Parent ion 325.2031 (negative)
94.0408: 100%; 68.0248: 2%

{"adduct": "[M-H]-", "formula": "C19H26N4O", "precursor_ion": "C19H25N4O-", "smiles": "[nH]1cnc(C(C)NC(=O)C2(c3ccc(C(C)C)cc3)CCCC2)n1", "instrument": "Bruker timsTOF Pro 2", "collision_energy": "60 eV", "ccs": "193.1"}
